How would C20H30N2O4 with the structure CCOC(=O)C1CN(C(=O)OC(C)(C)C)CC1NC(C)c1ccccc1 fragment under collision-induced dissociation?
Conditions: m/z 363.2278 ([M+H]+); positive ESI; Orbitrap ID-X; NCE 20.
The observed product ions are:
MZ,int,Annotation
105.0699,0.477,C8H9+
159.1129,1.000,C7H15N2O2+
203.1030,0.023,C8H15N2O4+
263.1759,0.063,C15H23N2O2+
307.1657,0.053,C16H23N2O4+
